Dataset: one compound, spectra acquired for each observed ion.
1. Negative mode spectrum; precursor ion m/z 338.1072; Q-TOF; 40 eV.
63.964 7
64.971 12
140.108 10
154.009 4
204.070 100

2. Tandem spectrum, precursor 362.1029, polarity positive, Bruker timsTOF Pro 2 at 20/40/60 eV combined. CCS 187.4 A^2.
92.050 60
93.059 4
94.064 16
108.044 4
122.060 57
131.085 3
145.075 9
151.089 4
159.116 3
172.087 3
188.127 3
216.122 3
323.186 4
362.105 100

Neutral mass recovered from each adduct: 339.1145 from 338.1072 as [M-H]-; 339.1137 from 362.1029 as [M+Na]+.
formula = C16H21NO5S
fragments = from the [M-H]- precursor, 204.070 C8H14NO3S-, 154.009 C7H6O2S-, 140.108 C8H14NO-, 64.971 HO2S-, 63.964 O2S-
smiles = N1(S(=O)(=O)c2ccc(C)c(C(=O)O)c2)CC2(CCC2)OCC1C
